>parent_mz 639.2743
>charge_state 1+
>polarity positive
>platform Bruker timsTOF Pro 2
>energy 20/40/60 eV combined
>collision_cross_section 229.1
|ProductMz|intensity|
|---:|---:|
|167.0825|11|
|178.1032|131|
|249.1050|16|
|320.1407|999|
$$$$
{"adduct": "[2M+H]+", "neutral_mass": "319.1332", "formula": "C16H18FN3O3", "fragments": "320.1407 C16H19FN3O3+, 178.1032 C11H13FN+", "smiles": "O=C1N(C)CC(=O)N1C1CCCN(c2ccc(F)cc2C)C1=O"}
